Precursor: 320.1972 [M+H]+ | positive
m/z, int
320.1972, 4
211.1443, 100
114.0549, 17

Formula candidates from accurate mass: C17H25N3O3 (+1.0 ppm), C10H25N9OS (-1.1 ppm), C15H27F2N3S (+1.7 ppm), C15H30NO4P (-4.1 ppm); 8 CHNOPSFCl formulas within 5 ppm. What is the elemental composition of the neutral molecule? C17H25N3O3. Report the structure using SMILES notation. Cc1cnccc1OCC1CCN(C(=O)N2CCOCC2)CC1. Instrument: Orbitrap ID-X. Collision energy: 20% (normalized).
